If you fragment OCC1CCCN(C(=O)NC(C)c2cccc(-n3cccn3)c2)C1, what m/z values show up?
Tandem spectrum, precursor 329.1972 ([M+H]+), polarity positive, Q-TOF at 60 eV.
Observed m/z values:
mz:171.0915 ab:902
mz:156.0684 ab:632
mz:144.0811 ab:783
mz:143.0722 ab:489
mz:130.0650 ab:508
mz:129.0568 ab:332
mz:127.0542 ab:392
mz:117.0696 ab:464
mz:116.1071 ab:857
mz:103.0541 ab:700
mz:98.0963 ab:1000
mz:77.0380 ab:480
